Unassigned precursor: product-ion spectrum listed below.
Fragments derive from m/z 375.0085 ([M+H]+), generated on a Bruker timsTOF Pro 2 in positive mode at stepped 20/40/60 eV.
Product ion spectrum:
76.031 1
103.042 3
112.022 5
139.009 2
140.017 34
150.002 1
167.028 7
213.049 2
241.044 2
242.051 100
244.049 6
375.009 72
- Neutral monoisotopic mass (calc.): 374.0007
- What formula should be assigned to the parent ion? C14H10F3N2O3S2+
- Product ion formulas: 242.051 C13H10N2OS+; 167.028 C7H7N2OS+
- Assignment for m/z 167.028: C7H7N2OS+
- What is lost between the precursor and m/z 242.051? CF3O2S
- From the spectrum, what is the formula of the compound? C14H9F3N2O3S2
- Total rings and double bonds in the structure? 10
- Present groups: benzene ring; thiophene; pyrimidine; trifluoromethyl
- Molecular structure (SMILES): Cc1csc2c(Oc3ccc(S(=O)(=O)C(F)(F)F)cc3)ncnc12
